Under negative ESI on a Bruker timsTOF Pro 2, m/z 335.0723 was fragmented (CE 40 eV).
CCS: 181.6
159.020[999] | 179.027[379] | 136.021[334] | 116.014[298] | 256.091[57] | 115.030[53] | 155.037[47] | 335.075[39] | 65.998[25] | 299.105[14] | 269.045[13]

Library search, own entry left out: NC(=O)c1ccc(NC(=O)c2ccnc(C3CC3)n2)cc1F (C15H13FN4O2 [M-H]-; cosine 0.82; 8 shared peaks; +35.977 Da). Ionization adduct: [M-H]-. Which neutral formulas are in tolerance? C15H14ClFN4O2 (+1.9 ppm), C15H13F5O3 (+3.2 ppm), C11H22ClFO6S (-4.1 ppm), C8H11ClF2N10O (+6.5 ppm); 103 CHNOPSFCl formulas within 10 ppm. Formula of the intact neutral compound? C15H14ClFN4O2. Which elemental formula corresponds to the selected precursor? C15H13ClFN4O2-. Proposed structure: CC(C)c1ncc(Cl)c(C(=O)Nc2ccc(C(N)=O)c(F)c2)n1.
